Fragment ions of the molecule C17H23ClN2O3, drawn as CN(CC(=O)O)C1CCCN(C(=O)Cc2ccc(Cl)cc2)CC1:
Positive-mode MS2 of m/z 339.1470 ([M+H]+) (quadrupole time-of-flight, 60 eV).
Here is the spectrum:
<mz_array>74.061 98.097 125.016 130.068</mz_array>
<intensity_array>0.168 0.241 1.000 0.047</intensity_array>
CCS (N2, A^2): 172.1
